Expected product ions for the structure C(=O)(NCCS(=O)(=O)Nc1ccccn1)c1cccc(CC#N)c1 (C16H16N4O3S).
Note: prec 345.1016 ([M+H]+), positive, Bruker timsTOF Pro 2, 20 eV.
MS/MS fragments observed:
95.0609 71
144.0450 13
185.0384 6
187.0871 100
251.0491 35
345.1019 45
